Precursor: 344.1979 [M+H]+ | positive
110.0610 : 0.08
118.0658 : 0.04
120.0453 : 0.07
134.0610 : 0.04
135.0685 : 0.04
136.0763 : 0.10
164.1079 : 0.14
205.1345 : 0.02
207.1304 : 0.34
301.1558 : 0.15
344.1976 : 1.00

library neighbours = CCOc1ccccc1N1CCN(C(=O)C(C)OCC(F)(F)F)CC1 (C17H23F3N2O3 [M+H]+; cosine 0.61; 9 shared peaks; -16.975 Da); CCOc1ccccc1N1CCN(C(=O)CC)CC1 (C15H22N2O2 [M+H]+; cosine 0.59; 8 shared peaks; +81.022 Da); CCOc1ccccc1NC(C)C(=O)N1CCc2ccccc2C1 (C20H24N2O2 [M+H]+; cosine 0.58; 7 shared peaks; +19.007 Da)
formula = C19H25N3O3
fragments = 301.1558 C17H21N2O3+; 164.1079 C10H14NO+; 136.0763 C8H10NO+; 135.0685 C8H9NO+; 134.0610 C8H8NO+; 120.0453 C7H6NO+; 118.0658 C8H8N+; 110.0610 C6H8NO+
rdbe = 9
smiles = c1(CC(=O)N2CCN(c3ccccc3OCC)CC2)c(C)noc1C
instrument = Bruker timsTOF Pro 2
collision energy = stepped 20/40/60 eV
ccs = 181.3
